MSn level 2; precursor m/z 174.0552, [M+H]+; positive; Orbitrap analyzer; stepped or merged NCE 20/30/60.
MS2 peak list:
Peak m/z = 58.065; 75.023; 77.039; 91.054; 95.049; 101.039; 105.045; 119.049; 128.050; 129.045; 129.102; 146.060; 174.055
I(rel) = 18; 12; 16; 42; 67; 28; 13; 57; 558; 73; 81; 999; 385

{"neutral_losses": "CO (carbon monoxide) to 146.060; CH2O2 (formic acid (or H2O + CO)) to 128.050", "formula": "C10H7NO2", "smiles": "O=C(O)c1ccc2ccccc2n1", "name": "Quinoline-2-carboxylic acid"}
